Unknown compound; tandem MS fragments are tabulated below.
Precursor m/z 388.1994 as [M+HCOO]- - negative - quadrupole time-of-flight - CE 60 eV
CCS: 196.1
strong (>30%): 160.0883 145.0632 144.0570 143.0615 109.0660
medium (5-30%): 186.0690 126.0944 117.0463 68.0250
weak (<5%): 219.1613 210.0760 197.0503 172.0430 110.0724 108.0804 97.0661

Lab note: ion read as [M+HCOO]-, so M = 388.1994 - 44.9982 = 343.2012 Da.
formula_candidates=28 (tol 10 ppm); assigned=C18H25N5O2; error=+1.1 ppm; rdbe=9
The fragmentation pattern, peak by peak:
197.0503 C10H5N4O-, loss of C9H21NO3
186.0690 C10H8N3O-, loss of C9H18N2O3
144.0570 C8H6N3-, loss of C11H20N2O4
126.0944 C7H12NO-, loss of C12H14N4O3
109.0660 C7H9O-, loss of C12H17N5O3
97.0661 C6H9O-, loss of C13H17N5O3
68.0250 C2H2N3-, loss of C17H24N2O4
All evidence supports C18H25N5O2 with the connectivity CC(NC(=O)NC1CCCCC1CO)c1cccc(-n2cncn2)c1.
